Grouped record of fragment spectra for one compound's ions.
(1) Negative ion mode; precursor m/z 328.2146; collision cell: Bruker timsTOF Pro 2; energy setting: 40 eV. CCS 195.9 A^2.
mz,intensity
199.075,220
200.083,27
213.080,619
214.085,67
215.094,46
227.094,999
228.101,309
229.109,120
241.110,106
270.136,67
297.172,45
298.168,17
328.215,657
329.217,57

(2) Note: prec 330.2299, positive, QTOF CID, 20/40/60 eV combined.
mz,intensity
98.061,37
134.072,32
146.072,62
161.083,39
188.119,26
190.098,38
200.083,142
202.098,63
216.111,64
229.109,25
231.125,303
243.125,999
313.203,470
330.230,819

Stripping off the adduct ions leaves 329.2219 from 328.2146 as [M-H]-; 329.2226 from 330.2299 as [M+H]+.
{"formula": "C18H27N5O", "fragments": "from the [M-H]- precursor, 241.110 C13H13N4O-, 229.109 C12H13N4O-, 227.094 C12H11N4O-, 213.080 C11H9N4O-, 199.075 C11H9N3O-", "smiles": "Cc1nc(-c2ccc(N(C)CCC(N)C(C)C)nc2)[nH]c(=O)c1C"}
